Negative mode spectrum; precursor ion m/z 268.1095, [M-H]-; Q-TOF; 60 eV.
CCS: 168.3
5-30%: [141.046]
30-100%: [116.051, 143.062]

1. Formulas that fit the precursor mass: C15H15N3O2 (+1.3 ppm), C8H20FN5S2 (+8.8 ppm), C9H20ClN3O4 (+9.4 ppm); 19 CHNOPSFCl formulas within 10 ppm
2. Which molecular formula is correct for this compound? C15H15N3O2
3. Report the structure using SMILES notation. O=C(CNC(=O)C1CC1)Nc1cnc2ccccc2c1
